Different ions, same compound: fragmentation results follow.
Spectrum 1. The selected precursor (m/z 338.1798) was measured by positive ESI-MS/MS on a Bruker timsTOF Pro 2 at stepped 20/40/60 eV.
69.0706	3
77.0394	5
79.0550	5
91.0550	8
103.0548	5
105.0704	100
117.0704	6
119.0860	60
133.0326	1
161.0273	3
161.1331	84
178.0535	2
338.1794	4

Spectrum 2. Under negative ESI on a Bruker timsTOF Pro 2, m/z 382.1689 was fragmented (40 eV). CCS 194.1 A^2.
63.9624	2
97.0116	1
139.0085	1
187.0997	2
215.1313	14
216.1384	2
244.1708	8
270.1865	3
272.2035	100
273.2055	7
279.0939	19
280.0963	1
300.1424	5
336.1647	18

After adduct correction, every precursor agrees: 337.1725 from 338.1798 as [M+H]+, 337.1707 from 382.1689 as [M+HCOO]-.
formula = C18H27NO3S
fragments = from the [M+HCOO]- precursor, 336.1647 C18H26NO3S-; 279.0939 C14H17NO3S-; 272.2035 C18H26NO-; 244.1708 C16H22NO-
smiles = Cc1cccc(C(NC(=O)C2CCS(=O)(=O)CC2)C(C)(C)C)c1
